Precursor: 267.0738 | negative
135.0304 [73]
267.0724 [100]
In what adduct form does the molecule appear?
[M-H]-
Which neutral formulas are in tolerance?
C10H12N4O5 (+1.1 ppm), C12H22Cl2S (-3.2 ppm), C13H11F3N2O (-4.7 ppm); 13 CHNOPSFCl formulas within 5 ppm
Neutral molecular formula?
C10H12N4O5
Natural-product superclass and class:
Carbohydrates / Nucleosides
Can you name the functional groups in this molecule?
alcohol; imidazole; pyrimidine
Annotation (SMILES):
O=c1nc[nH]c2c1ncn2C1OC(CO)C(O)C1O
Library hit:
inosine
Organisms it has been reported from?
Homo sapiens, Fritillaria thunbergii and 11 more
Instrument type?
Orbitrap ID-X
Which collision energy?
NCE 20%
